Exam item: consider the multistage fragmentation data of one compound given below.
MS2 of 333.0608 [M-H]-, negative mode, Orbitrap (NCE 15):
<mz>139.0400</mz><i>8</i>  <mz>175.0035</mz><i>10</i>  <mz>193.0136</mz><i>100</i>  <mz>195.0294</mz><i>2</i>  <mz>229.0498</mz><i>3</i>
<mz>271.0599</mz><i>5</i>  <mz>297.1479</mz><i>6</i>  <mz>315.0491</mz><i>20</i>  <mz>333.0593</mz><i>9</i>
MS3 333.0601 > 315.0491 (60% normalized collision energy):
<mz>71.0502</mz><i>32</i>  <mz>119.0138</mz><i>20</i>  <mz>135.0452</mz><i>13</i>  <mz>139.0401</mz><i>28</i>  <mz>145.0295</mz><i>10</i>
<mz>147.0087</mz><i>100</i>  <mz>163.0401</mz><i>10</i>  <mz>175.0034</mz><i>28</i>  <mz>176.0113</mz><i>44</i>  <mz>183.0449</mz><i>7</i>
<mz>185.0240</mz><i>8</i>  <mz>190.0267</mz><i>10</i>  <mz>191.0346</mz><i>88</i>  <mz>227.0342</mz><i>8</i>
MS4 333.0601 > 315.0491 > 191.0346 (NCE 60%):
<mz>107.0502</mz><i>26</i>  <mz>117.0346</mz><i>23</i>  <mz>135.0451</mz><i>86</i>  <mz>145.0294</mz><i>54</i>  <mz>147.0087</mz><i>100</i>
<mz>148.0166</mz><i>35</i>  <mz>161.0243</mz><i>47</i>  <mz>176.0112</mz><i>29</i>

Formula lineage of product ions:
C16H13O8- -(H2O)-> C16H11O7- -(C6H4O3)-> C10H7O4-
formula	C16H14O8
np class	Shikimates and Phenylpropanoids; Flavonoids
name	Cedrin
smiles	O1c2cc(O)c(C)c(O)c2C(=O)C(O)C1c1cc(O)c(O)c(O)c1
main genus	Cedrus
